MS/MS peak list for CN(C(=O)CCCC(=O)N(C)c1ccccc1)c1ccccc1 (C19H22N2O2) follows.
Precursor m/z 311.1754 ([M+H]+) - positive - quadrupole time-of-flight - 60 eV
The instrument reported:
77.0391 | 27 / 79.0548 | 6 / 93.0340 | 3 / 93.0578 | 10 / 106.0656 | 100 / 108.0812 | 8 / 119.0368 | 3 / 134.0605 | 55 / 176.1073 | 13
Ion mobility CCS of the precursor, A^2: 176.7
